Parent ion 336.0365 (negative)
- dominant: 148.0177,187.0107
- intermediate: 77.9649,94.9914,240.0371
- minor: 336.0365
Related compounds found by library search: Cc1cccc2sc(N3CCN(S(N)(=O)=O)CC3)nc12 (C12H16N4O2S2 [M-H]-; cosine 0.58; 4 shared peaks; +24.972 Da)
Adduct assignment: [M-H]-
Identify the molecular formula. C8H15N7O2S3
Structure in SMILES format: NC(N)=Nc1nc(CSCCC(N)=NS(N)(=O)=O)cs1
Name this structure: famotidine
Which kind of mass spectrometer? Orbitrap ID-X
CE: NCE 15%
